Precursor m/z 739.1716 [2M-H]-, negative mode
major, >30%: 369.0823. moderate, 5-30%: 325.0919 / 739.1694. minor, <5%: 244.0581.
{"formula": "C15H13F3N4O4", "rdbe": "10", "smiles": "O=C(O)C1Cn2cnnc2CN1C(=O)c1ccc(OCC(F)(F)F)cc1", "instrument": "Bruker timsTOF Pro 2", "collision_energy": "20 eV", "ccs": "254.4"}
